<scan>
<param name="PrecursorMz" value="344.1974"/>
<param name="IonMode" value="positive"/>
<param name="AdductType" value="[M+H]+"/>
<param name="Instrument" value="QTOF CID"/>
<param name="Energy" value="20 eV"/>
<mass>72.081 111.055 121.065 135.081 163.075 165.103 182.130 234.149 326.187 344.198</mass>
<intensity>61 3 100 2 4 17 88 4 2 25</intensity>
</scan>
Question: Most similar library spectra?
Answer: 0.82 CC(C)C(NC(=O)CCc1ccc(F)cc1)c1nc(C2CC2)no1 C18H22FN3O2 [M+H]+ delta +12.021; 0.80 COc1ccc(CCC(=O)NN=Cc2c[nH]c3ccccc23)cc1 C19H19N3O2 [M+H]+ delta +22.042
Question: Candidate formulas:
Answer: C19H25N3O3 (+1.5 ppm), C17H30NO4P (-3.3 ppm), C12H30FN5OS2 (+7.4 ppm), C11H26FN5O6 (+9.9 ppm); 39 CHNOPSFCl formulas within 10 ppm
Question: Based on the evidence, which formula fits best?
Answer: C19H25N3O3
Question: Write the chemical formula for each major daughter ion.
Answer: 234.149 C14H20NO2+, 182.130 C9H16N3O+, 165.103 C9H13N2O+, 121.065 C8H9O+, 72.081 C4H10N+
Question: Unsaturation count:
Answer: 9
Question: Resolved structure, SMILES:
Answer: COc1ccc(CCC(=O)NC(c2nc(C3CC3)no2)C(C)C)cc1
Question: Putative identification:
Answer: N-[1-(3-cyclopropyl-1,2,4-oxadiazol-5-yl)-2-methylpropyl]-3-(4-methoxyphenyl)propanamide
